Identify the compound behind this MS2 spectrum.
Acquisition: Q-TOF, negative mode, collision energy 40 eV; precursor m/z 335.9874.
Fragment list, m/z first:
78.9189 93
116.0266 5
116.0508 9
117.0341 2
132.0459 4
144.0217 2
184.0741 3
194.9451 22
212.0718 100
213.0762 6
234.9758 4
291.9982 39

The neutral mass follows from [M-H]- as 335.9874 + 1.0073 = 336.9947 Da.
Allowing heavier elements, C14H12BrNO4 fits at -0.9 ppm (RDBE 9).
Product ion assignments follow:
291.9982 C13H11BrNO2-, loss of carbon dioxide (CO2)
212.0718 C13H10NO2-, loss of CHBrO2
194.9451 C8H4BrO-, loss of C6H7NO3
132.0459 C8H6NO-, loss of C6H5BrO3
116.0508 C8H6N-, loss of C6H5BrO4
116.0266 C8H4O-, loss of C6H7BrNO3
78.9189 Br-, loss of C14H11NO4; bromide
Match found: C14H12BrNO4 / O=C(O)C1CCCN1C(=O)c1cc2cccc(Br)c2o1
